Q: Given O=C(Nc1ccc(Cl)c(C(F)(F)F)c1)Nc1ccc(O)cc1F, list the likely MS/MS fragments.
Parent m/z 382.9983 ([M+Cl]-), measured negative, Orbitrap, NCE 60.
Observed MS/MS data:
# big peaks (> 30 %)
126.0353; 152.0144; 193.9980
# mid-size peaks (5–30 %)
41.9980; 78.0343; 104.0135; 133.0399; 161.0347; 219.9775; 291.0373; 299.0182; 327.0143
